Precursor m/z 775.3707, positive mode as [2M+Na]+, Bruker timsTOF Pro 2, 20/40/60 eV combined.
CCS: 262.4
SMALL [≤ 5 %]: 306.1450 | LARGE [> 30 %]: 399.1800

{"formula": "C22H24N4O2", "precursor_ion": "C44H48N8NaO4+"}
